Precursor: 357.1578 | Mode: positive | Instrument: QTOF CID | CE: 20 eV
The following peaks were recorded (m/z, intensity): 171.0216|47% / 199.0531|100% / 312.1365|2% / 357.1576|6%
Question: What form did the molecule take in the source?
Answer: [M+H]+
Question: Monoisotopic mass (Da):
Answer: 356.1503
Question: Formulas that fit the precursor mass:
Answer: C17H31Cl2FS (-0.7 ppm), C17H25ClN2O4 (+0.7 ppm), C18H28O3S2 (+7.1 ppm), C18H23F3N2S (-8.1 ppm); 68 CHNOPSFCl formulas within 10 ppm
Question: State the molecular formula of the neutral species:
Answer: C17H25ClN2O4
Question: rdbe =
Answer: 6
Question: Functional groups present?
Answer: amide; methoxy; tertiary amine; benzene ring; pyrrolidine; aryl chloride
Question: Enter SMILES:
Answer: CCOc1c(Cl)cc(CN2CCCC2(COC)C(N)=O)cc1OC
